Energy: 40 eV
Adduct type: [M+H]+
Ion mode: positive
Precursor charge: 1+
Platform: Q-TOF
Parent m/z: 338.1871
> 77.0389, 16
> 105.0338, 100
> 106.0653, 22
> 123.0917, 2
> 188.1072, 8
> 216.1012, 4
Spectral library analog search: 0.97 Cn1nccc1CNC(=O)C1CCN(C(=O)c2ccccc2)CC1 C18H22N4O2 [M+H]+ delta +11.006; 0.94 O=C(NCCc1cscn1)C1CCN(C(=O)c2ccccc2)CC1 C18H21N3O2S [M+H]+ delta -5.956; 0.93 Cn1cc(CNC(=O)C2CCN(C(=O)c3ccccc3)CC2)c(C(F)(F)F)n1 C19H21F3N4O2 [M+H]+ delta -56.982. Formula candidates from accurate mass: C12H25ClFN7O (+1.5 ppm), C20H23N3O2 (+2.4 ppm), C17H24F5N (-9.1 ppm); 30 CHNOPSFCl formulas within 10 ppm. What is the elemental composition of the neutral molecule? C20H23N3O2. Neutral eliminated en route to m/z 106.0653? C13H16N2O2. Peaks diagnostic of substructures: 105.0338 = benzoyl, 77.0389 = phenyl. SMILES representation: CC(NC(=O)C1CCCN(C(=O)c2ccccc2)C1)c1cccnc1.
